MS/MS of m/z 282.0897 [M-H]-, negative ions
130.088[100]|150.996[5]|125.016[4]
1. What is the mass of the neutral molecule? 283.0975
2. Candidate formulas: C14H18ClNO3 (-1.9 ppm), C7H18ClN7OS (-4.3 ppm), C10H22ClN3S2 (+9.2 ppm), C20H13NO (-9.7 ppm); 30 CHNOPSFCl formulas within 10 ppm
3. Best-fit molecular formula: C14H18ClNO3
4. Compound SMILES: CCC(C)(CC(=O)O)NC(=O)Cc1cccc(Cl)c1
5. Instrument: Bruker timsTOF Pro 2
6. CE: 40 eV
7. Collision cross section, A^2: 168.8
